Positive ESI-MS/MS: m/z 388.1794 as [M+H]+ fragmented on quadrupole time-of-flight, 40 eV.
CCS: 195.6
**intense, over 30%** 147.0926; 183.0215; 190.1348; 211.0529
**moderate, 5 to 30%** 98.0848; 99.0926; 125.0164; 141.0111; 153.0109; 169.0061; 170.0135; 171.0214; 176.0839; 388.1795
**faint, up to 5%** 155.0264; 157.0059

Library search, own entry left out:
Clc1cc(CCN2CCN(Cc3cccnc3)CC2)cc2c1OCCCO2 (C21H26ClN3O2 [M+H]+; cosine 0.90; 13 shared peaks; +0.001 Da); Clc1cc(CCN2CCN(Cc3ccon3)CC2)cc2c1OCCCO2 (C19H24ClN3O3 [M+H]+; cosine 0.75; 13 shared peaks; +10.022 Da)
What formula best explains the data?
C21H26ClN3O2
Fragment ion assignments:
211.0529 C11H12ClO2+; 190.1348 C11H16N3+; 183.0215 C9H8ClO2+
Signature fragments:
125.0164 = chlorobenzyl
How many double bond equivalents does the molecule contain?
10
Molecule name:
1-[2-(9-chloro-3,4-dihydro-2H-1,5-benzodioxepin-7-yl)ethyl]-4-[(pyridin-4-yl)methyl]piperazine
Which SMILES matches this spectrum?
Clc1cc(CCN2CCN(Cc3ccncc3)CC2)cc2c1OCCCO2
